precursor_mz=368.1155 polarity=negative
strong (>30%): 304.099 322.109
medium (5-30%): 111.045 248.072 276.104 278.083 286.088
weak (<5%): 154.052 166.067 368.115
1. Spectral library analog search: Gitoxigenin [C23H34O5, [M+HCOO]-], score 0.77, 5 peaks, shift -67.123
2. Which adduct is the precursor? [M+HCOO]-
3. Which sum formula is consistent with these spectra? C16H18FNO5
4. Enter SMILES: C1C(C(=O)NC2CCOc3c(F)cccc32)=CC(O)C(O)C1O
5. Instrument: Bruker timsTOF Pro 2
6. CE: 20 eV
7. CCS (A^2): 182.2
